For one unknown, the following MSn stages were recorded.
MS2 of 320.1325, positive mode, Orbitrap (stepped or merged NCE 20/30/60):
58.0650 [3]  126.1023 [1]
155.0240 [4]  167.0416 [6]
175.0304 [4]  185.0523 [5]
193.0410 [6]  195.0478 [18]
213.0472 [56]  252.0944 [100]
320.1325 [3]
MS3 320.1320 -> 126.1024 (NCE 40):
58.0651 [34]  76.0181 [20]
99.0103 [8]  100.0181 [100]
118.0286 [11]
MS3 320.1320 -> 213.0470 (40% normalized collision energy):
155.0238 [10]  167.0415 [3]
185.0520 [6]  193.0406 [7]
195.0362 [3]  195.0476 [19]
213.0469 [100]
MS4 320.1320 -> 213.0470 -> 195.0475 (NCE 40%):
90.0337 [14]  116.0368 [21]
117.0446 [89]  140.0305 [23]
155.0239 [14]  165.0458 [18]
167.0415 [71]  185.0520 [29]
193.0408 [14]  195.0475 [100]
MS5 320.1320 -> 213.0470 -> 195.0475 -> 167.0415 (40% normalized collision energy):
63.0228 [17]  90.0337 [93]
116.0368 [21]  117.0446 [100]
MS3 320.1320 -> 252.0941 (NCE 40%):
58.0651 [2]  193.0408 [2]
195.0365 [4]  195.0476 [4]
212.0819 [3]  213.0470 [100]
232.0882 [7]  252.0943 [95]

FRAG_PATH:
C15H16F2N5O+ -(C9H4F2N2O)-> C6H12N3+
C15H16F2N5O+ -(C3H10FN3)-> C12H6FN2O+
C15H16F2N5O+ -(C3H4N2)-> C12H12F2N3O+
ADDUCT: [M+H]+
FORMULA: C15H15F2N5O
SMILES: c1ccnn1CCN(C)C(=O)c1cccc2[nH]c(C(F)F)nc12
